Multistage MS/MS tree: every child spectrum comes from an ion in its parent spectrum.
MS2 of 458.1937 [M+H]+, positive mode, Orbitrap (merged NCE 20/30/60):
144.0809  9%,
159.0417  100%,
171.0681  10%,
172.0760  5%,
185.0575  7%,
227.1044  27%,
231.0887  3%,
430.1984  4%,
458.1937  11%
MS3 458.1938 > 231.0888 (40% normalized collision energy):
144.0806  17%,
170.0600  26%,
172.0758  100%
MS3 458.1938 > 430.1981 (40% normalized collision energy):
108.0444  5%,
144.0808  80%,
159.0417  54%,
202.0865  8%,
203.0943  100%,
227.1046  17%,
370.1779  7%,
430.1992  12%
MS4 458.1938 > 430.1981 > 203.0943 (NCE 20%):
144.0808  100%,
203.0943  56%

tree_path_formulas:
C26H27F3NO3+ -(C13H14F3)-> C13H13NO3+
C26H27F3NO3+ -(CO)-> C25H27F3NO2+ -(C13H14F3)-> C12H13NO2+
{"formula": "C26H26F3NO3", "name": "Etrasimod", "smiles": "O=C(O)CC1CCc2c1[nH]c1ccc(OCc3ccc(C4CCCC4)c(C(F)(F)F)c3)cc21"}
